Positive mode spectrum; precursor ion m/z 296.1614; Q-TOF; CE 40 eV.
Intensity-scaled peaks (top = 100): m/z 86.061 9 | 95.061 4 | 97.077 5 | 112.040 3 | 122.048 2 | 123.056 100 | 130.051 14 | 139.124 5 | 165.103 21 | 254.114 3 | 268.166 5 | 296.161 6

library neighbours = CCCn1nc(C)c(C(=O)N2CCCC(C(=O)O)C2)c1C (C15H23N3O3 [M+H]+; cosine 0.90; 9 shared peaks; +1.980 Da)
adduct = [M+H]+
formula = C14H21N3O4
fragments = 165.103 C9H13N2O+, 139.124 C8H15N2+, 130.051 C5H8NO3+, 123.056 C6H7N2O+, 86.061 C4H8NO+
rdbe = 6
smiles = CCCn1nc(C)c(C(=O)N2CCOC(C(=O)O)C2)c1C
